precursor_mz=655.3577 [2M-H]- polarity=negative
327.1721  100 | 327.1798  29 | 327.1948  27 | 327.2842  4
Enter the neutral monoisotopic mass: 328.1821
Identify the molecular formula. C16H28N2O3S
Total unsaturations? 4
Which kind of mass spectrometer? Bruker timsTOF Pro 2
Which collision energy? 20 eV
Collision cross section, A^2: 247.5
